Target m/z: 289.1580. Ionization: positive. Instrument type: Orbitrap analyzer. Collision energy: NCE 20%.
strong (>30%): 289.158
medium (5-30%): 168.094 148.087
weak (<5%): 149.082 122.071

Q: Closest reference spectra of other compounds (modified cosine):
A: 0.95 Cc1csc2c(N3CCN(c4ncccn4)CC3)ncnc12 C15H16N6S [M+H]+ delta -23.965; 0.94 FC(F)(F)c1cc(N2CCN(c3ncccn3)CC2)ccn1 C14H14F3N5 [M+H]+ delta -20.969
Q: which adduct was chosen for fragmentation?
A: [M+H]+
Q: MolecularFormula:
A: C14H17FN6
Q: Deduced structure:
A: CCc1ncnc(N2CCN(c3ncccn3)CC2)c1F
Q: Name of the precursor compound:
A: 4-ethyl-5-fluoro-6-[4-(pyrimidin-2-yl)piperazin-1-yl]pyrimidine
